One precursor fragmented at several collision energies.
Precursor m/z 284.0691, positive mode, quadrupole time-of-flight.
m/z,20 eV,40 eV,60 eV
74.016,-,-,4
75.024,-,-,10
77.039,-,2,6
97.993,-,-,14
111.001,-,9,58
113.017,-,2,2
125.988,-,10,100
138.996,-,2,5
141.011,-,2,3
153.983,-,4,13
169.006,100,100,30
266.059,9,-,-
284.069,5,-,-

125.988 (C6H3ClO+) becomes the base peak at high energy, while 169.006 (C8H6ClO2+) holds that role at low energy.
{"adduct": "[M+H]+", "fragments": "169.006 C8H6ClO2+; 153.983 C7H3ClO2+; 125.988 C6H3ClO+; 111.001 C6H4Cl+; 97.993 C5H3Cl+", "formula": "C13H14ClNO4", "name": "(1s,3s)-3-(4-chloro-2-methoxybenzamido)cyclobutane-1-carboxylic acid", "smiles": "COc1cc(Cl)ccc1C(=O)NC1CC(C(=O)O)C1"}
